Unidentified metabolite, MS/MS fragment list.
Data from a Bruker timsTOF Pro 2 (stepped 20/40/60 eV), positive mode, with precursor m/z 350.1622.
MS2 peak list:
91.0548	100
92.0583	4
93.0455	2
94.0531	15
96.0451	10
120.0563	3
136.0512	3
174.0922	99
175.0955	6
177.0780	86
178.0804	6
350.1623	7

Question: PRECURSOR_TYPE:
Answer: [M+H]+
Question: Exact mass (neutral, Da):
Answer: 349.1539
Question: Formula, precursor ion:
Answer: C19H20N5O2+
Question: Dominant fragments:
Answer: 177.0780 C8H9N4O+, 174.0922 C11H12NO+, 96.0451 C5H6NO+, 94.0531 C5H6N2+, 91.0548 C7H7+
Question: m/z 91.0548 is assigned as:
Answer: C7H7+
Question: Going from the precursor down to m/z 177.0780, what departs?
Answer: C11H11NO
Question: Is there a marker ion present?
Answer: 91.0548 = benzyl/tropylium
Question: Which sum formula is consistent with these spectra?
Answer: C19H19N5O2
Question: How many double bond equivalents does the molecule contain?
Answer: 13
Question: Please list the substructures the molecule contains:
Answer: lactam, aniline nitrogen, benzene ring, pyridine
Question: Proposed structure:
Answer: Cc1noc(-c2cccnc2NC2CC(=O)N(Cc3ccccc3)C2)n1
Question: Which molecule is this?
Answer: 1-benzyl-4-{[3-(3-methyl-1,2,4-oxadiazol-5-yl)pyridin-2-yl]amino}pyrrolidin-2-one
